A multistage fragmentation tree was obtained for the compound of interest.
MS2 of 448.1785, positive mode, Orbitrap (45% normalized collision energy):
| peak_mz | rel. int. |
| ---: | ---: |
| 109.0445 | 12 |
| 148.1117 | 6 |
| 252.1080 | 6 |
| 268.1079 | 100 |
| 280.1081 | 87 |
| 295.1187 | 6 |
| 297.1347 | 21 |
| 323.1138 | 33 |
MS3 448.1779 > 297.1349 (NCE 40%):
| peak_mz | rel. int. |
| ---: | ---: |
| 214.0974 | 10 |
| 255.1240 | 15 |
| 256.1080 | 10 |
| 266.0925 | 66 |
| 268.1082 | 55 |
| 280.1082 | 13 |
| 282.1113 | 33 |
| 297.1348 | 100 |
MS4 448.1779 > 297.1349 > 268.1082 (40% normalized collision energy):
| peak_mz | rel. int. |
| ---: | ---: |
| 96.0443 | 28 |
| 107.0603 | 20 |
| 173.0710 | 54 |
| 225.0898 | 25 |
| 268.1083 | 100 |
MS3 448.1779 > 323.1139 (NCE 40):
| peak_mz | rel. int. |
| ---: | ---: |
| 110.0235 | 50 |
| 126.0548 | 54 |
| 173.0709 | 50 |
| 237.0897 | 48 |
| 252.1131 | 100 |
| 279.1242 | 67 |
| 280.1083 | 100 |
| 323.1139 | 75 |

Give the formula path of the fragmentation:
C24H23FN5O3+ -(C8H6FNO)-> C16H17N4O2+ -(CH3N)-> C15H14N3O2+
C24H23FN5O3+ -(C7H8FN)-> C17H15N4O3+
1. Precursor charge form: [M+H]+
2. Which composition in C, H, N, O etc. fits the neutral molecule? C24H22FN5O3
3. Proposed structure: COc1ccc(-c2cc3nc4c(c(=O)n3[nH]2)CN(C(=O)NCc2cccc(F)c2)CC4)cc1
